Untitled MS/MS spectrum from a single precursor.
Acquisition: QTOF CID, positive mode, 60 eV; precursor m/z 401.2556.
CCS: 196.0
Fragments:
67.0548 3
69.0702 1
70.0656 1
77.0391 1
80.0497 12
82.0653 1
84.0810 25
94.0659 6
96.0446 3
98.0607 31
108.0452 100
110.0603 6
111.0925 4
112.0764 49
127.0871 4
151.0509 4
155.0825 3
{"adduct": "[M+H]+", "formula": "C22H32N4O3", "name": "N-{[6-(cyclopentyloxy)pyridin-3-yl]methyl}-1-(pyrrolidine-1-carbonyl)piperidine-4-carboxamide", "smiles": "O=C(NCc1ccc(OC2CCCC2)nc1)C1CCN(C(=O)N2CCCC2)CC1"}
